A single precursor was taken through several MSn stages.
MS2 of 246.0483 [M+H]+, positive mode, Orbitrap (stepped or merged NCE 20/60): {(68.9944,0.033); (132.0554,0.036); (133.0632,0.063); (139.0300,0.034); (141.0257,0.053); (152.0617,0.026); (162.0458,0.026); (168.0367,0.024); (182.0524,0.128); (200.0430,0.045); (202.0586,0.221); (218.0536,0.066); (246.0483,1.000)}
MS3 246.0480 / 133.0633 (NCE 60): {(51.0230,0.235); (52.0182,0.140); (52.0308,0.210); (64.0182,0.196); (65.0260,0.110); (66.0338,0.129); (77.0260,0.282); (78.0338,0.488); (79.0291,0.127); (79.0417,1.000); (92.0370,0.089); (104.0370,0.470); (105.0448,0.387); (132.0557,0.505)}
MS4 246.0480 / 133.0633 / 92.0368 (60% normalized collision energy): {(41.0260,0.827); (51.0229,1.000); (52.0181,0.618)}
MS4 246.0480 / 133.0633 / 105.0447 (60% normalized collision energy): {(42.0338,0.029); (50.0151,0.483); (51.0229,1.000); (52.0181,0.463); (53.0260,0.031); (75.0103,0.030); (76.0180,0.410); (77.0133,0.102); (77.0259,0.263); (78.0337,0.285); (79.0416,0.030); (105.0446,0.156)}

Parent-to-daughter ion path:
C9H7F3N3O2+, minus C2F3O2 gives C7H7N3+, minus C2H3N gives C5H4N2+
C9H7F3N3O2+, minus C2F3O2 gives C7H7N3+, minus CH2N gives C6H5N2+
FORMULA	C9H6F3N3O2
SMILES	Cn1c(C(F)(F)F)nc2cncc(C(=O)O)c21
